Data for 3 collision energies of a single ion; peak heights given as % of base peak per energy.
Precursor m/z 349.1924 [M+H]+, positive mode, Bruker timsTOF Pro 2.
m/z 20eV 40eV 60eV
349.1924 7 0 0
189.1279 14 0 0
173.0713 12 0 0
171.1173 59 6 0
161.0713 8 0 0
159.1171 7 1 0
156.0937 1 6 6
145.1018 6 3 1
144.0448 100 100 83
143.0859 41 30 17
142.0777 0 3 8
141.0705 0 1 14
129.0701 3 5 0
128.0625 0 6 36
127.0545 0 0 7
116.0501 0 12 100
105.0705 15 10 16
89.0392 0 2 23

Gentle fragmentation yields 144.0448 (C9H6NO+) as the main ion, while stronger fragmentation makes 116.0501 (C8H6N+) the main ion.
Give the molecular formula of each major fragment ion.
189.1279 C13H17O+; 173.0713 C10H9N2O+; 171.1173 C13H15+; 144.0448 C9H6NO+; 143.0859 C11H11+; 141.0705 C11H9+; 128.0625 C10H8+; 116.0501 C8H6N+
Which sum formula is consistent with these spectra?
C22H24N2O2
Enter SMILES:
Cc1ccc(C2OCCCC2CNC(=O)c2ccc(CC#N)cc2)cc1
